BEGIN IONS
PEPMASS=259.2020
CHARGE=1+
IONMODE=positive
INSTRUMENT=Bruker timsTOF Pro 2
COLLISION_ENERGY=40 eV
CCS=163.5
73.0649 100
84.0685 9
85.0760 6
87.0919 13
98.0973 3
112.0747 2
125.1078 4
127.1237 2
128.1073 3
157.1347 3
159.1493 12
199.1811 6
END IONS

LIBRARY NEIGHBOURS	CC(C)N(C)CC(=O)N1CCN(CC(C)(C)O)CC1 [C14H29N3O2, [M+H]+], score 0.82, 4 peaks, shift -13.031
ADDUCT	[M+H]+
FORMULA	C13H26N2O3
RDBE	2
GROUPS	amide; alcohol; methoxy; tertiary amine; piperazine
SMILES	CCC(CO)N1CCN(C(=O)C(C)(C)OC)CC1
